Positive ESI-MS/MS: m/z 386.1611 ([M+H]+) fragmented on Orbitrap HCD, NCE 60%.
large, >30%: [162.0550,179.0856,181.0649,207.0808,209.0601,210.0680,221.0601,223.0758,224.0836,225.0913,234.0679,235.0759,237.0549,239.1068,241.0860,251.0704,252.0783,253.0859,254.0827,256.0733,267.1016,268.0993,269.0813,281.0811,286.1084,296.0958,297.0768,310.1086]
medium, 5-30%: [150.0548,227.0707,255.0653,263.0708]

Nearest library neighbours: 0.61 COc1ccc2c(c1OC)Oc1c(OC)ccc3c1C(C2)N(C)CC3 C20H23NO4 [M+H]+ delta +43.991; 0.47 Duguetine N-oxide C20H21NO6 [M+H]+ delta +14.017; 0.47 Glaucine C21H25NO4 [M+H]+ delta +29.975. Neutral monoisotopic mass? 385.1525. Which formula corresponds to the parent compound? C21H23NO6. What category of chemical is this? Hydrocarbon derivatives > Tropones. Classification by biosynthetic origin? Alkaloids / Tyrosine alkaloids. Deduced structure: COc1c(O)cc2c(c1OC)-c1ccc(OC)c(=O)cc1C(NC(C)=O)CC2. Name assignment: 3-Desmethylcolchicine. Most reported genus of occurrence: Colchicum.
